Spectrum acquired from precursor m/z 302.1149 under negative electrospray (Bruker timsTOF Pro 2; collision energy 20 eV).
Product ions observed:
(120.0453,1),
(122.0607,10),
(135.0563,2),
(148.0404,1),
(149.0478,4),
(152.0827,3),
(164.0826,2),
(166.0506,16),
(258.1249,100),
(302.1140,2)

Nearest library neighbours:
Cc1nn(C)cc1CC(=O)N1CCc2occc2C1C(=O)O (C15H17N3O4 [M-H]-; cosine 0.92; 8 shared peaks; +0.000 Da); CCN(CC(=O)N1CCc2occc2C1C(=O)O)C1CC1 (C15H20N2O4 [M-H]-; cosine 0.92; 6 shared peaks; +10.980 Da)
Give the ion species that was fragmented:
[M-H]-
Neutral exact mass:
303.1219
Which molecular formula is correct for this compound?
C15H17N3O4
Which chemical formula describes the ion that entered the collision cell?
C15H16N3O4-
Annotated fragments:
258.1249 C14H16N3O2-, 166.0506 C8H8NO3-, 149.0478 C8H7NO2-, 122.0607 C7H8NO-
Propose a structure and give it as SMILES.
CCn1cc(CC(=O)N2CCc3occc3C2C(=O)O)cn1
